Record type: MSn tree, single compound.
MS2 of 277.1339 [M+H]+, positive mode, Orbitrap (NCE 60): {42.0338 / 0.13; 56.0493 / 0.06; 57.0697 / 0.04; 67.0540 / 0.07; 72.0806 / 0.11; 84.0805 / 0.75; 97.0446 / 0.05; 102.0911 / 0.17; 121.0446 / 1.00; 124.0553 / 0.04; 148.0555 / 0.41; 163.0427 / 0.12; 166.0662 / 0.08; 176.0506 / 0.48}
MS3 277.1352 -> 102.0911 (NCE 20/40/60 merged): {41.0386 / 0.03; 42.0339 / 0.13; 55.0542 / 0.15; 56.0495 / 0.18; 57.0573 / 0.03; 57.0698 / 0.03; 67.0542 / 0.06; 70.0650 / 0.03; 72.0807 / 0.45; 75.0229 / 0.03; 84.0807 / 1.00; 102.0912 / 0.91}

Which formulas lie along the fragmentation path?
C15H18FN2O2+ -(C10H6FNO)-> C5H12NO+
1. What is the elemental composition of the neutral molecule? C15H17FN2O2
2. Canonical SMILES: Cc1cc(F)cc2[nH]c(C(=O)NC3(CCO)CC3)cc12
